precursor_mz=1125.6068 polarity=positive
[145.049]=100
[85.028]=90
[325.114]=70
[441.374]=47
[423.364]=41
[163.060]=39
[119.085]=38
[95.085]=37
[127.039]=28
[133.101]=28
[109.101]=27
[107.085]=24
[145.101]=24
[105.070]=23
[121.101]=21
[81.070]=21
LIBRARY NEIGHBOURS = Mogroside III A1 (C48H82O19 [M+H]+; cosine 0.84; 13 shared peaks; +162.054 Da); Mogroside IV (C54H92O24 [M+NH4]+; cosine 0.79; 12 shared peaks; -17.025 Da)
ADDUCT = [M+H]+
FORMULA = C54H92O24
FRAGMENTS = 325.114 C12H21O10+; 163.060 C6H11O5+; 145.049 C6H9O4+; 127.039 C6H7O3+; 85.028 C4H5O2+
RDBE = 9
NP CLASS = Terpenoids > Triterpenoids
NAME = Mogroside IV-A
SMILES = CC(CCC(OC1OC(COC2OC(CO)C(O)C(O)C2O)C(O)C(O)C1O)C(C)(C)O)C1CCC2(C)C3CC=C4C(CCC(OC5OC(COC6OC(CO)C(O)C(O)C6O)C(O)C(O)C5O)C4(C)C)C3(C)C(O)CC12C
MAIN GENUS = Siraitia
INSTRUMENT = Orbitrap ID-X
COLLISION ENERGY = merged NCE 15/20/60
